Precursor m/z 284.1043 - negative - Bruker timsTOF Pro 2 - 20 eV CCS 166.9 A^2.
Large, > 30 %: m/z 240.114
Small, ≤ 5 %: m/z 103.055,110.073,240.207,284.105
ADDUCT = [M-H]-
CANDIDATE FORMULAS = C15H15N3O3 (+0.8 ppm), C11H19F3NO2P (+3.6 ppm), C10H21FNO5P (-9.0 ppm); 29 CHNOPSFCl formulas within 10 ppm
FORMULA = C15H15N3O3
PRECURSOR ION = C15H14N3O3-
NEUTRAL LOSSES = CO2 (carbon dioxide) to 240.114
SMILES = Cc1cc(NC(=O)C2Cc3ccccc3C(=O)O2)n(C)n1
